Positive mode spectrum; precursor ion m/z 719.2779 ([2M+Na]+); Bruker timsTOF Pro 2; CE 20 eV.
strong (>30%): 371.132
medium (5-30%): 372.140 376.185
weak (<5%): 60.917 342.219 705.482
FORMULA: C17H16N8O
